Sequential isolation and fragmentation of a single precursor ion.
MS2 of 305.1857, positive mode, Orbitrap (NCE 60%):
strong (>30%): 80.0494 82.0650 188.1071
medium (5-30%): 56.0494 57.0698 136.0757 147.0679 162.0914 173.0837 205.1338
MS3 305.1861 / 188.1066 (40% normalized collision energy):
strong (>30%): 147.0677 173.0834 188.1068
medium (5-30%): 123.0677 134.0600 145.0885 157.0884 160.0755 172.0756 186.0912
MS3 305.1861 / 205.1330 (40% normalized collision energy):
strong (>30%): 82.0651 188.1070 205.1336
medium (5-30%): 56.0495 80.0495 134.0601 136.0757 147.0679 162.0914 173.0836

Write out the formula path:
C17H25N2O3+, minus C5H11NO2 gives C12H14NO+
C17H25N2O3+, minus C5H8O2 gives C12H17N2O+
Question: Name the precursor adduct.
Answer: [M+H]+
Question: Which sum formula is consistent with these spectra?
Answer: C17H24N2O3
Question: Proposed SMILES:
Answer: COc1cccc(N2CC3CC2CN3C(=O)OC(C)(C)C)c1
